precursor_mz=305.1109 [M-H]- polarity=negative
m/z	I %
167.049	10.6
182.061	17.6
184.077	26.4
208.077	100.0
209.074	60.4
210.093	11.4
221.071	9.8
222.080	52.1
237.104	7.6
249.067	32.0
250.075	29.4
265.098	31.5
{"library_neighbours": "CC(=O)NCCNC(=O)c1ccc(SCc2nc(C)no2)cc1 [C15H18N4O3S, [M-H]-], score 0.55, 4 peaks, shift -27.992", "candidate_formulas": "C16H16F2N2O2 (+0.6 ppm), C18H20ClFO (-1.6 ppm), C12H23N2O3PS (+4.8 ppm), C9H19N6O4P (-7.7 ppm), C15H24Cl2O2 (+9.3 ppm); 41 CHNOPSFCl formulas within 10 ppm", "formula": "C16H16F2N2O2", "groups": "amide, benzene ring, pyridine", "smiles": "Cc1[nH]c(=O)c(C(=O)N(C)CC(F)F)cc1-c1ccccc1", "instrument": "Bruker timsTOF Pro 2", "collision_energy": "40 eV", "ccs": "172.5"}
